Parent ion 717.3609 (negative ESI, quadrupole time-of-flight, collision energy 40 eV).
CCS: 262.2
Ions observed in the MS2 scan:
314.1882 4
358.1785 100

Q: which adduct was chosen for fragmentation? [2M-H]-. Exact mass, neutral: 359.1845. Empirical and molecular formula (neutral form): C19H25N3O4. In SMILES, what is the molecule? CN(C)C(=O)N1CCC(C(=O)N2CCc3cccc(C(=O)O)c3C2)CC1. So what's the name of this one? 2-[1-(dimethylcarbamoyl)piperidine-4-carbonyl]-1,2,3,4-tetrahydroisoquinoline-8-carboxylic acid.
